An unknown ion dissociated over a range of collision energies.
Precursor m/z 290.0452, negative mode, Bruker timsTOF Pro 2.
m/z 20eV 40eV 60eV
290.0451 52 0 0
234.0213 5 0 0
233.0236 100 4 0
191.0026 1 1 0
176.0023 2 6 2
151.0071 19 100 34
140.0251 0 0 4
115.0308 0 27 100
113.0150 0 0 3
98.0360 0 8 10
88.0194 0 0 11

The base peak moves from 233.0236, C10H6ClN4O-, at the lowest energy to 115.0308, C7H3N2-, at the highest.
Adduct: [M-H]-
Formula: C12H10ClN5O2
Smiles: Cn1ncn(CC(=O)Nc2ccc(C#N)c(Cl)c2)c1=O
Name: N-(3-chloro-4-cyanophenyl)-2-(1-methyl-5-oxo-4,5-dihydro-1H-1,2,4-triazol-4-yl)acetamide
